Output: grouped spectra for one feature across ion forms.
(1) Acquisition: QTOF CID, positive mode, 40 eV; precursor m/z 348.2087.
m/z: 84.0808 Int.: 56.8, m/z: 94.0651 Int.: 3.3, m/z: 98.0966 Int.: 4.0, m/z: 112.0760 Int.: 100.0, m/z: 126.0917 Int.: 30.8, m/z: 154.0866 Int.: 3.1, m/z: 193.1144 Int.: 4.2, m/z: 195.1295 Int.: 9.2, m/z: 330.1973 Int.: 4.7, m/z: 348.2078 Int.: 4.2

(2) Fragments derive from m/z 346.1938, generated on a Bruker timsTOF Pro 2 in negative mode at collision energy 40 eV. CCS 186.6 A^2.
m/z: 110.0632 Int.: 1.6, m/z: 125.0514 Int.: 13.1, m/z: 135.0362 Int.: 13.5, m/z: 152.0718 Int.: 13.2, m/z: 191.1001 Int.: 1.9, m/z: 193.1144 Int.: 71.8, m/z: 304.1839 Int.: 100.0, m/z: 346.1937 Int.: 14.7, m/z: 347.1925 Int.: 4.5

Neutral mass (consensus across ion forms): 347.2014 from 348.2087 as [M+H]+; 347.2011 from 346.1938 as [M-H]-
{"formula": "C19H26FN3O2", "fragments": "from the [M-H]- precursor, 304.1839 C17H23FN3O-; 193.1144 C11H14FN2-; 152.0718 C8H10NO2-; 135.0362 C7H4FN2-; 125.0514 C6H6FN2-", "smiles": "CC(=O)N1CCC(C(=O)Nc2cc(F)ccc2N2CCCCC2)CC1", "name": "1-acetyl-N-[5-fluoro-2-(piperidin-1-yl)phenyl]piperidine-4-carboxamide"}
